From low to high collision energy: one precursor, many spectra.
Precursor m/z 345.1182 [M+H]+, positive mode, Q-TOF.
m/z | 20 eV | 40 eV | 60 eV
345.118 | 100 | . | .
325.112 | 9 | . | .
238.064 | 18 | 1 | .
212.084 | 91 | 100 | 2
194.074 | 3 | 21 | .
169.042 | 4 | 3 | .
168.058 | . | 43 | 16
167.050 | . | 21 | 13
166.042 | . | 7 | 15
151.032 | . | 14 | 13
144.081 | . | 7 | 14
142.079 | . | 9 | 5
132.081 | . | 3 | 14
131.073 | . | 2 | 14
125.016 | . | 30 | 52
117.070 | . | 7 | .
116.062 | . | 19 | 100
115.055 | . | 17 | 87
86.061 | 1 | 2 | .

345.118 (C16H20ClF2N2O2+) is most intense at low collision energy but is overtaken by 116.062 (C9H8+) at high collision energy.
What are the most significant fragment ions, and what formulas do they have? 238.064 C12H13ClNO2+, 212.084 C11H15ClNO+, 132.081 C9H10N+, 131.073 C9H9N+, 116.062 C9H8+
Formula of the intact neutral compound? C16H19ClF2N2O2
Annotated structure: CC1C(c2cccc(Cl)c2)OCCN1C(=O)NC1CC1C(F)F
